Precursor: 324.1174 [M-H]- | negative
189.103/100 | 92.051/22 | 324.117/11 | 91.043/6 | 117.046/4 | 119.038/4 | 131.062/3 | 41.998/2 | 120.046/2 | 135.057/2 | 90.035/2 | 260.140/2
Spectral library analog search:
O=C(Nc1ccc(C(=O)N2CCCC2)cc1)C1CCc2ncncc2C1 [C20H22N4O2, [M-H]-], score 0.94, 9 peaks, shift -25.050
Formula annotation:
C18H19N3OS
What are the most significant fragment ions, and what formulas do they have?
189.103 C11H13N2O-; 119.038 C7H5NO-; 117.046 C7H5N2-; 92.051 C6H6N-; 91.043 C6H5N-
Structural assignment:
c1cc(C(=O)N2CCCC2)ccc1NC(=S)Nc1ccccc1
Instrument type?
Orbitrap ID-X, MSn scans merged into one pseudo-MS2
Collision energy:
NCE 15/20/40/60 merged
